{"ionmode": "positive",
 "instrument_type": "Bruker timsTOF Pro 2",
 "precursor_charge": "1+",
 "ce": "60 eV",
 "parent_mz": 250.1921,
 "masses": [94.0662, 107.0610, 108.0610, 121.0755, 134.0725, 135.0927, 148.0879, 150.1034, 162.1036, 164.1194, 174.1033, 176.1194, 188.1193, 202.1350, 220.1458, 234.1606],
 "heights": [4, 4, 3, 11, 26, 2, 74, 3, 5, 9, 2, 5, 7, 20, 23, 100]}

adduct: [M+H]+
formula: C14H23N3O
smiles: COC1CCN(c2cc(C(C)(C)C)ncn2)CC1
